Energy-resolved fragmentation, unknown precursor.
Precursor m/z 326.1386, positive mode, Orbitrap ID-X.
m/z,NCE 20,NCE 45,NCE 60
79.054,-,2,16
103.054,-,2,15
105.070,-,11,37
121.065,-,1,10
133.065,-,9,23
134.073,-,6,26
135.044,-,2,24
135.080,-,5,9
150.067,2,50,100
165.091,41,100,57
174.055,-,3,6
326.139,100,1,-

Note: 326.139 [C19H20NO4+] is the top peak at low CE, replaced by 150.067 [C9H10O2+] once the energy is high.
{"adduct": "[M+H]+", "fragments": "165.091 C10H13O2+; 150.067 C9H10O2+; 135.044 C8H7O2+; 134.073 C9H10O+; 133.065 C9H9O+; 121.065 C8H9O+; 105.070 C8H9+; 103.054 C8H7+", "formula": "C19H19NO4", "smiles": "c1cccc2oc(=O)cc(NCCc3ccc(OC)c(OC)c3)c12"}
